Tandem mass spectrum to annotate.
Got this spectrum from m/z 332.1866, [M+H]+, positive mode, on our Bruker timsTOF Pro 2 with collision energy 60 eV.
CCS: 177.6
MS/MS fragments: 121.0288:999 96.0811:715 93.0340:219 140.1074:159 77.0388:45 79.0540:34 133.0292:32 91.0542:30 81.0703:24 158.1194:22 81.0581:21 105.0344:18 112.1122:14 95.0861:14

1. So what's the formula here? C19H25NO4
2. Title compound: 3-{1-[2-(cyclopropylmethoxy)benzoyl]piperidin-3-yl}propanoic acid
3. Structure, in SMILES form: O=C(O)CCC1CCCN(C(=O)c2ccccc2OCC2CC2)C1
